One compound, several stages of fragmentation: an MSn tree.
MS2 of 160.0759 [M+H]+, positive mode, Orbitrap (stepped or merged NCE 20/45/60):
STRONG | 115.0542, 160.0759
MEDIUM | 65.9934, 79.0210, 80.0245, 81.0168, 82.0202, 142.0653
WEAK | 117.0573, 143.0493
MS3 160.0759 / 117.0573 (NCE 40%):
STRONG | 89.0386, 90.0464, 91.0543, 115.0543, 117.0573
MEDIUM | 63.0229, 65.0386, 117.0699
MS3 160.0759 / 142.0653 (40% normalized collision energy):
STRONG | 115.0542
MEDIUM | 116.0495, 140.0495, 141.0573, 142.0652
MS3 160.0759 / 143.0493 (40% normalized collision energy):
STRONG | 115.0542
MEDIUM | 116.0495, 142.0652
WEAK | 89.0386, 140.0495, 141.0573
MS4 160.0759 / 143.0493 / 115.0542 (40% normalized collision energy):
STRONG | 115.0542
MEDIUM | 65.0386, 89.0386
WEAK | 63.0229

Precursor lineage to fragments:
C10H10NO+, minus C2H3O gives C8H7N+
C10H10NO+, minus H2O gives C10H8N+
C10H10NO+, minus H3N gives C10H7O+, minus CO gives C9H7+
FORMULA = C10H9NO
CLASS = Indanes / Indanones
SMILES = O=C1C(=CN)Cc2ccccc21
NAME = Drinidene
